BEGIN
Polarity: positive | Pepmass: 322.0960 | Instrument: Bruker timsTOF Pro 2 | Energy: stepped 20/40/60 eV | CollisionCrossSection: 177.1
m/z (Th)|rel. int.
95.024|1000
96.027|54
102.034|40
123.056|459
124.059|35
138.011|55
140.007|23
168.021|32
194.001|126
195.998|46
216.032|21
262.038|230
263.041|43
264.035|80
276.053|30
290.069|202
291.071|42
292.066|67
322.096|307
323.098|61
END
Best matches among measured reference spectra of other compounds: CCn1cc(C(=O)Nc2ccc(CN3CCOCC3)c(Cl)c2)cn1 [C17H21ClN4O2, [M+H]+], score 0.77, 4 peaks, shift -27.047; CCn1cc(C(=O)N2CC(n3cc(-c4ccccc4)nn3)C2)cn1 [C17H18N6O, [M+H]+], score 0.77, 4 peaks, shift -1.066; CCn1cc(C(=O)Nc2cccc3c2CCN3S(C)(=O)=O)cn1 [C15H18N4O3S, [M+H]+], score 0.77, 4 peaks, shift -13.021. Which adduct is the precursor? [M+H]+. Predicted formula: C15H16ClN3O3. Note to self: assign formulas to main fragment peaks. 290.069 C14H13ClN3O2+; 262.038 C12H9ClN3O2+; 194.001 C9H5ClNO2+; 168.021 C8H7ClNO+; 138.011 C7H5ClN+; 123.056 C6H7N2O+; 102.034 C7H4N+; 95.024 C4H3N2O+. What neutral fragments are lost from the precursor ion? CH4O (methanol) to 290.069. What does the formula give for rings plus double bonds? 9. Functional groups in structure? ester, amide, methoxy, benzene ring, pyrazole, aryl chloride. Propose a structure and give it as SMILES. C(C)n1nccc1C(=O)Nc1c(C)cc(Cl)cc1C(=O)OC.
